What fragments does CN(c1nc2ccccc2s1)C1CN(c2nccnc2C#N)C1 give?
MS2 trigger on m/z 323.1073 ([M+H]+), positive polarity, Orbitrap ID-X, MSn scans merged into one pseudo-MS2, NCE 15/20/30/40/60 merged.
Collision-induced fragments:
High (>30%) | 159.0664 [C8H7N4+]	323.1069 [C16H15N6S+]
Mid (5-30%) | 52.0181 [C3H2N+]	53.0385 [C4H5+]	105.0446 [C6H5N2+]	132.0556 [C7H6N3+]	165.0480 [C8H9N2S+]	189.0482 [C10H9N2S+]
